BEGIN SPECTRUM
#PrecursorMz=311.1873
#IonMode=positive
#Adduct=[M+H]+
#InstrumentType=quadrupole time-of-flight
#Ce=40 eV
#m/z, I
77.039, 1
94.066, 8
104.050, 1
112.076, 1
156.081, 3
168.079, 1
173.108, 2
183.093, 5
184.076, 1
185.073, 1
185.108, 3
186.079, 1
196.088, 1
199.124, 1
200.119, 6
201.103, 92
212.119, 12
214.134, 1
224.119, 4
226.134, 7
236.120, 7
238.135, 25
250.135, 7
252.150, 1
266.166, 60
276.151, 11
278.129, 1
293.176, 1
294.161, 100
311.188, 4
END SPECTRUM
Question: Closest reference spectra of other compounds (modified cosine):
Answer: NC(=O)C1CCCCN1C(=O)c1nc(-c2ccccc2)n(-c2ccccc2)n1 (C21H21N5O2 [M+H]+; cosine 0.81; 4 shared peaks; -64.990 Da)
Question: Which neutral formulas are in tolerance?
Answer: C18H22N4O (+2.1 ppm), C14H30O5S (-4.4 ppm), C16H32Cl2O (-9.7 ppm); 24 CHNOPSFCl formulas within 10 ppm
Question: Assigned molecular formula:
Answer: C18H22N4O
Question: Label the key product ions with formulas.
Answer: 294.161 C18H20N3O+, 266.166 C17H20N3+, 238.135 C15H16N3+, 212.119 C13H14N3+, 201.103 C12H13N2O+
Question: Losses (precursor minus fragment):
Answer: H3N (ammonia) to 294.161; CH3NO (formamide (or NH3 + CO)) to 266.166
Question: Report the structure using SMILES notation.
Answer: CCc1cc(N2CCCC(C(N)=O)C2)nnc1-c1ccccc1
